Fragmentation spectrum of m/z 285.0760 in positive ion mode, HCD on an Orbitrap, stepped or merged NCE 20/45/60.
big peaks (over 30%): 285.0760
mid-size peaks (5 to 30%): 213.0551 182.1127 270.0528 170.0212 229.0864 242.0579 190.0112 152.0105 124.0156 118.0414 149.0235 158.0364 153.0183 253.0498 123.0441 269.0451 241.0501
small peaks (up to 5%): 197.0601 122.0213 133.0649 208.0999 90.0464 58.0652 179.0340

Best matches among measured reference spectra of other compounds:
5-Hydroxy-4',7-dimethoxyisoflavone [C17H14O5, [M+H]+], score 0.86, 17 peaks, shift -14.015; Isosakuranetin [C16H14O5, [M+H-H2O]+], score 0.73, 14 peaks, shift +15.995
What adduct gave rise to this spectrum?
[M+H]+
Predicted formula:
C16H12O5
Characteristic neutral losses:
CH3 (a methyl radical) to 270.0528
Which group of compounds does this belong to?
Isoflavonoids / O-methylated isoflavonoids
Compound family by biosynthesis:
Shikimates and Phenylpropanoids; Isoflavonoids
Structure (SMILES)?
COc1ccc(-c2coc3cc(O)cc(O)c3c2=O)cc1
Identify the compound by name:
biochanin A
Taxa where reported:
Trifolium pratense, Trifolium repens and others
